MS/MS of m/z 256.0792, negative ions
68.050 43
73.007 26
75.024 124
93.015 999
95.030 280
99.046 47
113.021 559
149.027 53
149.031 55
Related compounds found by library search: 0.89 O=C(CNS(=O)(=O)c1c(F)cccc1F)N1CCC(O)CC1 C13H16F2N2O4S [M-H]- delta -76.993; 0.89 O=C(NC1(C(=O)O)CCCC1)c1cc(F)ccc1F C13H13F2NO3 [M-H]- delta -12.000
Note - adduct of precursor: [M-H]-
What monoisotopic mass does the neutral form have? 257.0863
Candidate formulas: C12H13F2NO3 (+0.5 ppm), C10H15F4NS (+1.3 ppm), C15H12FNO2 (+4.9 ppm); 18 CHNOPSFCl formulas within 10 ppm
Anyone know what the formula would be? C12H13F2NO3
Which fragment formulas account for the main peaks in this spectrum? 113.021 C6H3F2-; 99.046 C5H7O2-; 95.030 C6H4F-; 93.015 C6H2F-; 75.024 C6H3-; 68.050 C4H6N-
Identify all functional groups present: carboxylic acid; amide; benzene ring; aryl fluoride
Any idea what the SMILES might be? CC(C)C(NC(=O)c1c(F)cccc1F)C(=O)O
Instrument: Bruker timsTOF Pro 2
CE: 40 eV
Collision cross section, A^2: 157.8
